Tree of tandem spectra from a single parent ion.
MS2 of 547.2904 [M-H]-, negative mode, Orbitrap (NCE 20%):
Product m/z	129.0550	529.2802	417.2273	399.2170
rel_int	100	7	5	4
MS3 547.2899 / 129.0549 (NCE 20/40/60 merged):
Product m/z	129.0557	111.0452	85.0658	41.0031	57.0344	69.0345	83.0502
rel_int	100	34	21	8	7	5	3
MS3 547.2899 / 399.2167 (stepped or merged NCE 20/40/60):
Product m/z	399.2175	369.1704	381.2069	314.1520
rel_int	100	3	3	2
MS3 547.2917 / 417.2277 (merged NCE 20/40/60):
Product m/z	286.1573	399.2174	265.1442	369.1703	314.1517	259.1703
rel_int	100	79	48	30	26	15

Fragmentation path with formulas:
C30H43O9-, minus C24H34O6 gives C6H9O3-
C30H43O9-, minus C6H12O4 gives C24H31O5-
C30H43O9-, minus C6H10O3 gives C24H33O6-
Formula: C30H44O9
Class: Prenol lipids
Np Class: Terpenoids / Triterpenoids
Name: 20-Hydroxylganoderic acid G
Smiles: C12(C)C(=O)CC(C(C)(O)CC(=O)CC(C)C(=O)O)C1(C)C(O)C(=O)C1=C2C(O)CC2C1(C)CCC(O)C2(C)C
